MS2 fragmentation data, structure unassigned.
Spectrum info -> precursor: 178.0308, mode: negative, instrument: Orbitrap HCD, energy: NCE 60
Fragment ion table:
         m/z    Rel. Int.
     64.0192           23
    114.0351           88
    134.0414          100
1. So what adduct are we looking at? [M-H]-
2. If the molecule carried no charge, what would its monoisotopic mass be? 179.0383
3. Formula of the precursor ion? C9H5FNO2-
4. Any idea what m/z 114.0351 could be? C8H4N-
5. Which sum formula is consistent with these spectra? C9H6FNO2
6. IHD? 7
7. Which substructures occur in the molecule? carboxylic acid; benzene ring; indole; aryl fluoride
8. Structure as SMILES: O=C(O)c1cc2ccc(F)cc2[nH]1
9. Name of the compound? 6-Fluoroindole-2-carboxylic acid
